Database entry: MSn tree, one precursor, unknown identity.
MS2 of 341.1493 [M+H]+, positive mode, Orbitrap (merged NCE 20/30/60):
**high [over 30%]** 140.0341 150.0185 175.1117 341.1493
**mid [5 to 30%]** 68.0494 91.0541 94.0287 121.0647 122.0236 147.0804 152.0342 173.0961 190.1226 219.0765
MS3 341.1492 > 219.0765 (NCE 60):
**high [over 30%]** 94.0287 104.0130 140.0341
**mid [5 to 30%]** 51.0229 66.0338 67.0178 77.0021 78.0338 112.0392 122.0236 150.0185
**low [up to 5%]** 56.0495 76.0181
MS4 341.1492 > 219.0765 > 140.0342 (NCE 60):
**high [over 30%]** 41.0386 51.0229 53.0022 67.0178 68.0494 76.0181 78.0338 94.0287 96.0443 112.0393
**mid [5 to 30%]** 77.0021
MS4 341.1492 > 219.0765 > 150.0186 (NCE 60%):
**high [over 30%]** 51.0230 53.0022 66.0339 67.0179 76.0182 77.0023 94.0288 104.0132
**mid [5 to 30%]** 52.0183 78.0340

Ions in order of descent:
C19H21N2O4+ -(C8H10O)-> C11H11N2O3+ -(C4H7N)-> C7H4NO3+
1. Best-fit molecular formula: C19H20N2O4
2. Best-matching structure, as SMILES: COc1cccc(CC2CCCN2C(=O)c2cncc(C(=O)O)c2)c1
